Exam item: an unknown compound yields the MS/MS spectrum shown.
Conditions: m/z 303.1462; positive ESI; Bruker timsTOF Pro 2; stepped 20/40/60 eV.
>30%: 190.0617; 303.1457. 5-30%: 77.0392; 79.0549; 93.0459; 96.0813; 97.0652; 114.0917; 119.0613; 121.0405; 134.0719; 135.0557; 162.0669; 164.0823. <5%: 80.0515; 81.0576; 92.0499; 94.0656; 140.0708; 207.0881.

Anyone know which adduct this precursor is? [M+H]+. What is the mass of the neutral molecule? 302.1379. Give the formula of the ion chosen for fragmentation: C15H19N4O3+. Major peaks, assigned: 190.0617 C9H8N3O2+, 162.0669 C8H8N3O+, 114.0917 C6H12NO+. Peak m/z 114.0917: C6H12NO+. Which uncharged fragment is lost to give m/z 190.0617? C6H11NO. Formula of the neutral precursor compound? C15H18N4O3. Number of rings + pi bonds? 9. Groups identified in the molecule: alcohol, urea, piperidine, pyrrolidine, furan, pyrazole. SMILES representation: Cn1cc(NC(=O)N2CC3C(CO)C3C2)c(-c2ccco2)n1.
